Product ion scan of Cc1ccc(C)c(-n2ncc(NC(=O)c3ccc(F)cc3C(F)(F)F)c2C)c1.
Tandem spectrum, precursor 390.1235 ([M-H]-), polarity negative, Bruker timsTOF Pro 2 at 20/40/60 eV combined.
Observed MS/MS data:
123.0054,"6"
143.0117,"9"
163.0181,"100"
226.0992,"5"
330.1052,"2"
370.1170,"13"
390.1233,"76"
